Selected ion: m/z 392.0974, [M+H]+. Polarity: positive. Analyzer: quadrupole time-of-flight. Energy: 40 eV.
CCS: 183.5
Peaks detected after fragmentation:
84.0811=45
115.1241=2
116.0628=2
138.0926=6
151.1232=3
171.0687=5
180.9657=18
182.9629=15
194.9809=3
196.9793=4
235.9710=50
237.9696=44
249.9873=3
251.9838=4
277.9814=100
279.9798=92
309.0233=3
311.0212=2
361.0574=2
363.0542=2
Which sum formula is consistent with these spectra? C18H22BrN3O2. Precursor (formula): C18H23BrN3O2+. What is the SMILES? c1(-c2cnc(CCC(=O)N3CCCC(NC)C3)o2)ccccc1Br. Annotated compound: 3-[5-(2-bromophenyl)-1,3-oxazol-2-yl]-1-[3-(methylamino)piperidin-1-yl]propan-1-one.
